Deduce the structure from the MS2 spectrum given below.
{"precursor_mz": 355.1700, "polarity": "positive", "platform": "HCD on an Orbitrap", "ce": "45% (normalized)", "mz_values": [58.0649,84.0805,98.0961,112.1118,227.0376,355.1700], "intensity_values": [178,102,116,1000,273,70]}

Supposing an [M+H]+ ion, M works out to 355.1700 - 1.0073 = 354.1627 Da.
30 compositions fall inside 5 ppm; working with C17H26N2O4S (+3.9 ppm; RDBE 6).
Interpreting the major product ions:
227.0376 C10H11O4S+, loss of C7H16N2
112.1118 C7H14N+, loss of C10H13NO4S
98.0961 C6H12N+, loss of C11H15NO4S
84.0805 C5H10N+, loss of C12H17NO4S
58.0649 C3H8N+, loss of C14H19NO4S
Suggested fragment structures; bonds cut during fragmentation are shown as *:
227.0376 *C(=O)c1cc(S(=O)(=O)CC)ccc1OC
112.1118 *CC1CCCN1CC
98.0961 *C1CCCN1CC
58.0649 *CN(*)CC
Molecule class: Benzenesulfonyl compounds
Top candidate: Sultopride, C17H26N2O4S, SMILES CCN1CCCC1CNC(=O)c1cc(S(=O)(=O)CC)ccc1OC
